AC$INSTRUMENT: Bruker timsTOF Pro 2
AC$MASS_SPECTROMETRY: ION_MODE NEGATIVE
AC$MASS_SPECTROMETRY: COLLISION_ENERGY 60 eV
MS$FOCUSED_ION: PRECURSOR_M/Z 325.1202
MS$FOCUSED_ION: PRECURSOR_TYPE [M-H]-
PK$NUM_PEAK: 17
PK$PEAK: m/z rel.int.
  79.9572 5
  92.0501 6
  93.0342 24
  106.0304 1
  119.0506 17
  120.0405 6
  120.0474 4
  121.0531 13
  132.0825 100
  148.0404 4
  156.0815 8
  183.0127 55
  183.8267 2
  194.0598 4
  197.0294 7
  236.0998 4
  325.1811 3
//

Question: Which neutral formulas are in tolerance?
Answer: C18H18N2O4 (+2.5 ppm), C12H19N6O3P (+5.7 ppm), C13H18F4N2O3 (+6.5 ppm), C19H19FN2S (+6.7 ppm), C15H28ClFS2 (-9.3 ppm); 55 CHNOPSFCl formulas within 10 ppm
Question: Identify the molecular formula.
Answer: C18H18N2O4
Question: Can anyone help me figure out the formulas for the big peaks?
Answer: 148.0404 C8H6NO2-; 132.0825 C9H10N-; 121.0531 C7H7NO-; 120.0474 C7H6NO-; 119.0506 C8H7O-; 93.0342 C6H5O-; 92.0501 C6H6N-
Question: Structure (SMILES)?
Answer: O=C(c1ccc(C2CC2)nc1C)N1CCc2occc2C1C(=O)O
